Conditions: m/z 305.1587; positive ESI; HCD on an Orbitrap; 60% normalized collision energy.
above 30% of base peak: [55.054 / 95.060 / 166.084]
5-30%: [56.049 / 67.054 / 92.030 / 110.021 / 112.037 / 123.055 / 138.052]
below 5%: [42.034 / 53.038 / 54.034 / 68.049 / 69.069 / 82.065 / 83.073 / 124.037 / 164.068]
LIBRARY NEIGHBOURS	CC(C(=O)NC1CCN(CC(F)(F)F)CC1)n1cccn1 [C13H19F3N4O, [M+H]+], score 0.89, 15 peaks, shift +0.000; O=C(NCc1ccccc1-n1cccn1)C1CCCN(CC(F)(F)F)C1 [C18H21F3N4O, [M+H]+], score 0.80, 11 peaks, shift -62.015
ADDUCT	[M+H]+
NEUTRAL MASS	304.1511
CANDIDATE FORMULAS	C13H19F3N4O (+1.1 ppm), C15H25FO3S (+1.9 ppm), C14H24O7 (-2.6 ppm), C10H20F4N4O2 (-2.7 ppm); 12 CHNOPSFCl formulas within 5 ppm
FORMULA	C13H19F3N4O
FRAGMENTS	166.084 C7H11F3N+, 95.060 C5H7N2+, 55.054 C4H7+
SMILES	Cn1cc(CC(=O)NC2CCN(CC(F)(F)F)CC2)cn1
